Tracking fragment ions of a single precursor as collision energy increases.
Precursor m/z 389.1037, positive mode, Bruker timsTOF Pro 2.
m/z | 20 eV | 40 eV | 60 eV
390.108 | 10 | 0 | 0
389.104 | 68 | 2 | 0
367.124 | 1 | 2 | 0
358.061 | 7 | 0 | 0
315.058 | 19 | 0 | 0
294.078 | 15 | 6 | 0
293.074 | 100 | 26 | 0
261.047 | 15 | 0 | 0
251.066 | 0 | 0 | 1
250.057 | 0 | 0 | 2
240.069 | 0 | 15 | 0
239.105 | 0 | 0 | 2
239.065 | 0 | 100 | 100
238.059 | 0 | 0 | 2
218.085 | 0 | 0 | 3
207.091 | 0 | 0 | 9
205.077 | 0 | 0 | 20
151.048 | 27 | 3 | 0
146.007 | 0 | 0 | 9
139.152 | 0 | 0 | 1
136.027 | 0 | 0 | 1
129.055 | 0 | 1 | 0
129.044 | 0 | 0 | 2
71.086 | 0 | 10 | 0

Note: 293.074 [C17H13N2OS+] is the top peak at low CE, replaced by 239.065 [C14H11N2S+] once the energy is high.
Adduct:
[M+Na]+
What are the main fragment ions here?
293.074 C17H13N2OS+; 261.047 C14H10N2NaS+; 239.065 C14H11N2S+; 151.048 C5H8N2NaO2+
Candidate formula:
C19H18N4O2S
Molecular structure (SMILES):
CNC(=O)NC(=O)CCSc1nnc(-c2ccccc2)c2ccccc12
Molecule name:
3-methyl-1-{3-[(4-phenylphthalazin-1-yl)sulfanyl]propanoyl}urea
